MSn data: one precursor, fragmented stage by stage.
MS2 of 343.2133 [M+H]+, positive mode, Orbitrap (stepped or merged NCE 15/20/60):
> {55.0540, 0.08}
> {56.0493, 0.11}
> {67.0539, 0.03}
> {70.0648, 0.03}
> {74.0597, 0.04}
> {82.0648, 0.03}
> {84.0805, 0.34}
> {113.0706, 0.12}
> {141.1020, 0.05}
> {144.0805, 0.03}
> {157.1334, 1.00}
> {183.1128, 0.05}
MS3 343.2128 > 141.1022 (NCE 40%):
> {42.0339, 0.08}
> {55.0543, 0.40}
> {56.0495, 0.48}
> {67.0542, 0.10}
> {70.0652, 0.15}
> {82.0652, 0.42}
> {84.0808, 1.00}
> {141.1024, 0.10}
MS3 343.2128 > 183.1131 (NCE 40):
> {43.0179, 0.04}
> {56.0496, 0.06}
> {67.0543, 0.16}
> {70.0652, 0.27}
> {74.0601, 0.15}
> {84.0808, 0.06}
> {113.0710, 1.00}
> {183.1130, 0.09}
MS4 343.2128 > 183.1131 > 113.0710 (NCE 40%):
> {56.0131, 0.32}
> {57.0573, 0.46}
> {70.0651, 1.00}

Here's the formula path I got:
C19H27N4O2+ -(C12H14N2O)-> C7H13N2O+
C19H27N4O2+ -(C10H12N2)-> C9H15N2O2+ -(C4H6O)-> C5H9N2O+
Question: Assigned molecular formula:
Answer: C19H26N4O2
Question: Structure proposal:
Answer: CC(=O)N(C)C1CCN(C(=O)NCCc2cccc3[nH]ccc23)CC1
